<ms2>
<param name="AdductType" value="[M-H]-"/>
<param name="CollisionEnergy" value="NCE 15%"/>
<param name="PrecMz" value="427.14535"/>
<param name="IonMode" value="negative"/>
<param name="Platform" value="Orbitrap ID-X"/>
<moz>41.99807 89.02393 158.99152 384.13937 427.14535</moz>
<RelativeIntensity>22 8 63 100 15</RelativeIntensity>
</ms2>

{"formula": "C18H25FN4O5S", "smiles": "NC(=O)N1CCCC(CNC(=O)C2CC(O)CN2S(=O)(=O)c2ccc(F)cc2)C1"}
